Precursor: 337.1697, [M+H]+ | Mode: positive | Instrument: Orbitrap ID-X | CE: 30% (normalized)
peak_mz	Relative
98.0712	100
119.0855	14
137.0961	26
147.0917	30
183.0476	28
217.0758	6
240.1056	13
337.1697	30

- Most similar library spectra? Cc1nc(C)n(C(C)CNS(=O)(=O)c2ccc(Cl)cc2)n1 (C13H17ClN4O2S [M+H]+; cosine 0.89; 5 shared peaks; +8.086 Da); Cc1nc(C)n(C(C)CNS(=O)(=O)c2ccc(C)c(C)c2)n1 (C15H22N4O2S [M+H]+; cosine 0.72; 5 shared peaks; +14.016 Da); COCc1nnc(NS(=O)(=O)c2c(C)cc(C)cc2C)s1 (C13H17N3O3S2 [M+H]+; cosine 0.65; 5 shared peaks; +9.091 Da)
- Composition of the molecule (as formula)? C16H24N4O2S
- What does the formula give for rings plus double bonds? 7
- Which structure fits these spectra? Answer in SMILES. S(=O)(=O)(NCC(C)n1nc(C)nc1C)c1c(C)cc(C)cc1C
